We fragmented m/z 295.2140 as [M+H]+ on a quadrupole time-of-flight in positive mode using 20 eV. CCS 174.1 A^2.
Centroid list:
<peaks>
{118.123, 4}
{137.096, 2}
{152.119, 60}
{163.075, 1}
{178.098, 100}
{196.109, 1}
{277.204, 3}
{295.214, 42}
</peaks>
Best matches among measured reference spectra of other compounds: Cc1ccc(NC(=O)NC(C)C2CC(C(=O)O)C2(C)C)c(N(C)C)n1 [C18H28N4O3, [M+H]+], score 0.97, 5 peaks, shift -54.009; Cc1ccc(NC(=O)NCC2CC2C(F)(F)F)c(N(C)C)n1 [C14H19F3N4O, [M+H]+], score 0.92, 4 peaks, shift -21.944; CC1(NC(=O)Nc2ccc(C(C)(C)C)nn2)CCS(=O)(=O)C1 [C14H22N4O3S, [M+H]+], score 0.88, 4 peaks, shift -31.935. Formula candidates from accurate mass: C12H27FN4O3 (0.0 ppm), C14H31ClN2O2 (-2.3 ppm), C15H26N4O2 (+3.9 ppm), C14H30O6 (+8.4 ppm), C20H26N2 (-9.8 ppm); 11 CHNOPSFCl formulas within 10 ppm. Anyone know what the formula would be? C15H26N4O2. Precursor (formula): C15H27N4O2+. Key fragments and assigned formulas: 277.204 C15H25N4O+; 178.098 C9H12N3O+; 152.119 C8H14N3+; 118.123 C6H16NO+. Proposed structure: Cc1ccc(NC(=O)NC(CO)C(C)(C)C)c(N(C)C)n1.
